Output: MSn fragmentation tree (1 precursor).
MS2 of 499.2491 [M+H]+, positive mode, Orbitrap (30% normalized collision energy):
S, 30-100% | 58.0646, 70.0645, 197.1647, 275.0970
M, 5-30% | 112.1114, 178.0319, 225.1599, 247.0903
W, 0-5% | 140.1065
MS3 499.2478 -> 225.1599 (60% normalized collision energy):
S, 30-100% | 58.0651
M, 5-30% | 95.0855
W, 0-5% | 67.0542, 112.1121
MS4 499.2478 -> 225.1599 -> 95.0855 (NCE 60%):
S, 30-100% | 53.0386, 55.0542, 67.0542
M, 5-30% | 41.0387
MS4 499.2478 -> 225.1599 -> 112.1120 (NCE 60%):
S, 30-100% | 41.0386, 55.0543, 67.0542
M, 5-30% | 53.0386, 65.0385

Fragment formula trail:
C25H35N6O3S+ -(C13H14N4OS)-> C12H21N2O2+ -(C5H10N2O2)-> C7H11+
C25H35N6O3S+ -(C13H14N4OS)-> C12H21N2O2+ -(C5H7NO2)-> C7H14N+
{"formula": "C25H34N6O3S", "class": "Amino acids, peptides, and analogues", "smiles": "CNC(C)C(=O)NC(C(=O)N1CCCC1C(=O)Nc1snnc1-c1ccccc1)C1CCCCC1"}
